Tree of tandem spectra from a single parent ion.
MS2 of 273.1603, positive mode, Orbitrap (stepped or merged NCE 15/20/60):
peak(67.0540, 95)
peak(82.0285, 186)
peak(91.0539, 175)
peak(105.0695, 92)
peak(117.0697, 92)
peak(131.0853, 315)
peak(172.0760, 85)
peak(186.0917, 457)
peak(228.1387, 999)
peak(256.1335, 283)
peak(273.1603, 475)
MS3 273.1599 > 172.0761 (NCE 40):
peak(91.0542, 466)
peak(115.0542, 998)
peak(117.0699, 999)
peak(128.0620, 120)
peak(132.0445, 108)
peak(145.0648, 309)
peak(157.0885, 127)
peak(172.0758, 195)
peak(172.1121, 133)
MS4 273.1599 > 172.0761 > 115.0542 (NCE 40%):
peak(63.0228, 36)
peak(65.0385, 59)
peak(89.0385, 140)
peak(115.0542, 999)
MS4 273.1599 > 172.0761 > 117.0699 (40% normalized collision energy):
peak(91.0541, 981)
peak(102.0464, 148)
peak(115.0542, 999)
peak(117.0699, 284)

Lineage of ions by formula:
C16H21N2O2+ -(C5H11NO)-> C11H10NO+ -(C2H3NO)-> C9H7+
C16H21N2O2+ -(C5H11NO)-> C11H10NO+ -(C2HNO)-> C9H9+
Q: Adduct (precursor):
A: [M+H-H2O]+
Q: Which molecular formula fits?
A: C16H22N2O3
Q: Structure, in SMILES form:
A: CC(=CC=CC=CCc1cnco1)C(O)C(C)(C)C(N)=O
Q: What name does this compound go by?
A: Phthoxazolin
